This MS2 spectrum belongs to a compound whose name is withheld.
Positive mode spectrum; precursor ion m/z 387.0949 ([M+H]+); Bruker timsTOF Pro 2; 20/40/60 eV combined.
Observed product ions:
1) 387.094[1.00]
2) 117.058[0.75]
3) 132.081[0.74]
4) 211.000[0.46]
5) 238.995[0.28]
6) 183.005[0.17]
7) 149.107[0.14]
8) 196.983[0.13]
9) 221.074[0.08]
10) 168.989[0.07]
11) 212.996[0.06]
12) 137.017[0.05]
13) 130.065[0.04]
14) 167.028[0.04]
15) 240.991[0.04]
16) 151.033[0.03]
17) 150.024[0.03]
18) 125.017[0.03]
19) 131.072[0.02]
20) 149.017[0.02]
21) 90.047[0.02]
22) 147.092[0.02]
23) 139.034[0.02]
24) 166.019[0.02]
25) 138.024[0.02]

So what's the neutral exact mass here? 386.0871. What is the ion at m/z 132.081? C9H10N+. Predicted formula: C18H18N4O2S2. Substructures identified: amide; thioether; pyridine; thiazole; pyrimidine. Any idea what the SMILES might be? O=C(CSCc1cc(=O)n2ccsc2n1)NCC1(c2ccccn2)CC1.
